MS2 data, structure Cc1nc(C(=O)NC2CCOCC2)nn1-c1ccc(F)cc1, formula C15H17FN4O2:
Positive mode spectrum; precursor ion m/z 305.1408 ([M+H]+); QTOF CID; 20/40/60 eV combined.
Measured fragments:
strong (>30%): 135.0359 204.0575 221.0839 305.1416
medium (5-30%): 83.0296 95.0296 233.0839
weak (<5%): 203.0735 222.0678
